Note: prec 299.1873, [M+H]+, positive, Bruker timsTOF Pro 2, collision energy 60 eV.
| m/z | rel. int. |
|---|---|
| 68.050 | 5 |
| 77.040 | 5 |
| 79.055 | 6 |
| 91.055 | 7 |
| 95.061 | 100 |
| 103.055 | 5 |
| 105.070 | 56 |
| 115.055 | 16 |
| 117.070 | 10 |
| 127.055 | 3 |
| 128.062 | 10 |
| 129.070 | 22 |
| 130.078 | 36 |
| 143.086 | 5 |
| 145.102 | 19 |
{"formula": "C17H22N4O", "smiles": "Cc1ccc2c(c1)C(NC(=O)NCc1cn(C)cn1)C(C)C2", "name": "rac-3-[(1R,2S)-2,6-dimethyl-2,3-dihydro-1H-inden-1-yl]-1-[(1-methyl-1H-imidazol-4-yl)methyl]urea"}
